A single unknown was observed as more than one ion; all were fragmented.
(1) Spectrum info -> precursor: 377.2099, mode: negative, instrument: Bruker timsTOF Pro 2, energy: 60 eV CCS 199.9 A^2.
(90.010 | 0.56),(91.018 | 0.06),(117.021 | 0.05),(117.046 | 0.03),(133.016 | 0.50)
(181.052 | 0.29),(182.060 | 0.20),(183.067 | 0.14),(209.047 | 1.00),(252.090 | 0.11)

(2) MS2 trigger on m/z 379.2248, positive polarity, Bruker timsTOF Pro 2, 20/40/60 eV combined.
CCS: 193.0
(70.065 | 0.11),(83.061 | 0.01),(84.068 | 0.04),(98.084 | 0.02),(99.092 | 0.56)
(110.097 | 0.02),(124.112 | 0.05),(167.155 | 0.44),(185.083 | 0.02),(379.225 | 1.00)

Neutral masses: 378.2172 from 377.2099 as [M-H]-, 378.2175 from 379.2248 as [M+H]+.
Predicted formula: C21H26N6O. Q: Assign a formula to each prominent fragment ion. from the [M-H]- precursor, 209.047 C11H5N4O-, 183.067 C10H7N4-, 181.052 C10H5N4-, 133.016 C5HN4O-, 90.010 C4N3-. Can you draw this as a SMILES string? C1CN(CC(=O)Nc2c(C#N)cnn2-c2ccccc2)CCN1C1CCCC1.
